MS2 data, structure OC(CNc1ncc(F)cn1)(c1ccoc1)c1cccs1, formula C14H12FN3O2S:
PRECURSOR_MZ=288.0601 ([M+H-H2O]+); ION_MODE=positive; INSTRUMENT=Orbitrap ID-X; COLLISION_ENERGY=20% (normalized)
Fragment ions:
            m/z (Th)    RelativeIntensity                  ion
            126.0462                   34             C5H5FN3+
            147.0263                  179               C9H7S+
            174.0373                  409             C10H8NS+
            175.0213                  211             C10H7OS+
            176.0620                   34             C9H7FN3+
            178.0412                   39
            204.0569                   33           C10H7FN3O+
            260.0649                  590          C13H11FN3S+
            270.0495                  131           C14H9FN3S+
            271.0336                   41          C14H8FN2OS+
            288.0601                  999         C14H11FN3OS+
